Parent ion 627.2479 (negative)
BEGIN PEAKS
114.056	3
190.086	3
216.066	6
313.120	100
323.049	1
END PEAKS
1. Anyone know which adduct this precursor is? [2M-H]-
2. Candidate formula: C17H18N2O4
3. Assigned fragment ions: 313.120 C17H17N2O4-, 216.066 C12H10NO3-, 190.086 C11H12NO2-
4. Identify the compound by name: N-[(furan-3-yl)methyl]-1-(2-hydroxybenzoyl)pyrrolidine-2-carboxamide
5. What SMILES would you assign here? O=C(NCc1ccoc1)C1CCCN1C(=O)c1ccccc1O
6. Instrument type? Bruker timsTOF Pro 2
7. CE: 40 eV
8. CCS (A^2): 236.7
